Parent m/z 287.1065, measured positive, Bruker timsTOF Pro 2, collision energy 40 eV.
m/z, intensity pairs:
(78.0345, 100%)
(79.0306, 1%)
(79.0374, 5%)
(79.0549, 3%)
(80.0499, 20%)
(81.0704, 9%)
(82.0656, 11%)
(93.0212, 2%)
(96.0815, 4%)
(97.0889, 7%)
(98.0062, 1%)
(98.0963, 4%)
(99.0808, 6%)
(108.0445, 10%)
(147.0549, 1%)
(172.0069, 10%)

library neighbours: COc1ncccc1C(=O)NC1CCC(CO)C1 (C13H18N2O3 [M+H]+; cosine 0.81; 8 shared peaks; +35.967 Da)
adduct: [M+H]+
candidate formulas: C12H18N2O4S (+1.7 ppm), C14H19ClO4 (+7.1 ppm), C16H10N6 (+8.8 ppm); 41 CHNOPSFCl formulas within 10 ppm
formula: C12H18N2O4S
precursor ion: C12H19N2O4S+
smiles: COc1ncccc1S(=O)(=O)N1CCCC1(C)CO
